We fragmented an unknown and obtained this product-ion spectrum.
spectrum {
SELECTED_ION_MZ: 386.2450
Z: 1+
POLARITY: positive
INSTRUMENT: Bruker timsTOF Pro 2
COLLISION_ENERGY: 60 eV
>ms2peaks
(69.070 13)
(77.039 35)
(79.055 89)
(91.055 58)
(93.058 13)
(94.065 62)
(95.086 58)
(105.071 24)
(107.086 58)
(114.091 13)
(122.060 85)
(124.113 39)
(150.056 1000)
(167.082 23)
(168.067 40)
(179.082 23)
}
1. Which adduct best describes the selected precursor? [M+H]+
2. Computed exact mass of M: 385.2365
3. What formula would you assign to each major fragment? 150.056 C8H8NO2+, 124.113 C8H14N+, 122.060 C7H8NO+, 107.086 C8H11+, 95.086 C7H11+, 94.065 C6H8N+, 91.055 C7H7+, 79.055 C6H7+
4. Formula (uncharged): C22H31N3O3
5. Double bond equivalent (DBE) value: 9
6. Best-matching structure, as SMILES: CC1CC(C(=O)NCC23CCCC2N(C(=O)c2coc(CC4CC4)n2)CC3)C1
